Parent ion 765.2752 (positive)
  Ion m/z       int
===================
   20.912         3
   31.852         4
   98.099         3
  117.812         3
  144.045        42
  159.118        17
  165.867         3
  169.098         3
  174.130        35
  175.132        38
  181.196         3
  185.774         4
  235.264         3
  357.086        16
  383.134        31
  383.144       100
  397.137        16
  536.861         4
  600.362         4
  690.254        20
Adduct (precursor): [2M+H]+. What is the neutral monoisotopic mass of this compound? 382.1351. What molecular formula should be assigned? C21H22N2O3S. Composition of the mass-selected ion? C42H45N4O6S2+. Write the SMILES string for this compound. O=c1ccc2cc(S(=O)(=O)N3CCCCC3Cc3ccccc3)ccc2[nH]1. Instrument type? Bruker timsTOF Pro 2. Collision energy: 60 eV. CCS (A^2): 272.6.
